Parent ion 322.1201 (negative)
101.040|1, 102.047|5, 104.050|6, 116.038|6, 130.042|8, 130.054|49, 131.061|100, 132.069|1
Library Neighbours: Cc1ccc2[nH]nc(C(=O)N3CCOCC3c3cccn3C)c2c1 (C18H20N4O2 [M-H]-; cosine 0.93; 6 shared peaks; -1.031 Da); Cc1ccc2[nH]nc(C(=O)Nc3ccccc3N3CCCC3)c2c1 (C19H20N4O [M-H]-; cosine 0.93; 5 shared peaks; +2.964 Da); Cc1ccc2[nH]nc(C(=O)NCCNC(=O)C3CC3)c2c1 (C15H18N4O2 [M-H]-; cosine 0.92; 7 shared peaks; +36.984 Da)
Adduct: [M-H]-
Neutral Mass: 323.1270
Formula: C18H17N3O3
Smiles: Cc1ccc2[nH]nc(C(=O)NC(Cc3ccccc3)C(=O)O)c2c1
Instrument: Bruker timsTOF Pro 2
Collision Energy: 60 eV
Ccs: 178.1
